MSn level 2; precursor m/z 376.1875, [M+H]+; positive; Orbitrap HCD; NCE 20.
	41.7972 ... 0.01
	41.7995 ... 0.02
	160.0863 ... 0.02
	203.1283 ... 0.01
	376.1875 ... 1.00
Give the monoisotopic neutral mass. 375.1808. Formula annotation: C20H21N7O. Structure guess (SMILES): Cc1ccnc(N2CC3CN(C(=O)c4cnn(-c5ccccc5)n4)CC3C2)n1.
